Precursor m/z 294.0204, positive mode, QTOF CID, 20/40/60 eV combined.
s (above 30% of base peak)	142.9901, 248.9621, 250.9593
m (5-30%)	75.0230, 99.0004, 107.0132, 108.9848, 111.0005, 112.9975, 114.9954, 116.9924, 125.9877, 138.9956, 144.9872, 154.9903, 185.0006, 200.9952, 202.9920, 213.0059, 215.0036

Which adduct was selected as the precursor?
[M+H]+
Formula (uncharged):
C10H12ClNO5S
Please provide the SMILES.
CCNS(=O)(=O)c1ccc(OCC(=O)O)c(Cl)c1
